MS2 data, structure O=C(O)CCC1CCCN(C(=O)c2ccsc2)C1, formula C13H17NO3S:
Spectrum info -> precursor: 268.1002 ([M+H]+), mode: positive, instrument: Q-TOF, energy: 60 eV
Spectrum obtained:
82.9953, 33 | 110.9901, 100
